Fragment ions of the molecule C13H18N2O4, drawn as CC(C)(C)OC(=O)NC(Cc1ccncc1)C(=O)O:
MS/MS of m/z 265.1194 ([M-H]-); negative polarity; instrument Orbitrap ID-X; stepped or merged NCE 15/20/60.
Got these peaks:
{191.046, 100}(C9H7N2O3-) {148.040, 94}(C8H6NO2-) {104.050, 52}(C7H6N-) {92.050, 40}(C6H6N-) {41.998, 9}(CNO-)
